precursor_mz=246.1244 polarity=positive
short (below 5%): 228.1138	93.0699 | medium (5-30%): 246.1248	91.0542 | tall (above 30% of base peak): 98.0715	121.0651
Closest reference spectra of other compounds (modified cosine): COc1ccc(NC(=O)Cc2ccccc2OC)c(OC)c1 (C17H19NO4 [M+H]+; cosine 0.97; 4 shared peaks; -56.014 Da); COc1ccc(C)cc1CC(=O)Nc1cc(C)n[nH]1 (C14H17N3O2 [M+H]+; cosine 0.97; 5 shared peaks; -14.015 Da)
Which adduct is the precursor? [M+H]+
Monoisotopic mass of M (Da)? 245.1164
Formulas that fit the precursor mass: C10H16FN3O3 (-1.8 ppm), C13H15N3O2 (+2.8 ppm), C12H20ClNO2 (-4.6 ppm), C8H15F4N3O (+8.2 ppm); 10 CHNOPSFCl formulas within 10 ppm
Assigned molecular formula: C13H15N3O2
Detected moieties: amide; methoxy; benzene ring; pyrazole
Propose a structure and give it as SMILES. COc1ccccc1CC(=O)Nc1ccn(C)n1
Assigned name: 2-(2-methoxyphenyl)-N-(1-methyl-1H-pyrazol-3-yl)acetamide
Instrument: Bruker timsTOF Pro 2
Energy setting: 20 eV
CCS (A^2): 154.1
